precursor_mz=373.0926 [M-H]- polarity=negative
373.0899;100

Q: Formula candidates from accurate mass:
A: C18H13F3N4O2 (+2.2 ppm), C14H21F3O6S (-3.3 ppm), C16H19FO9 (-3.8 ppm); 73 CHNOPSFCl formulas within 5 ppm
Q: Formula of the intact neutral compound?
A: C18H13F3N4O2
Q: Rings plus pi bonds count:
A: 13
Q: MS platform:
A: Orbitrap ID-X
Q: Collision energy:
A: NCE 20%
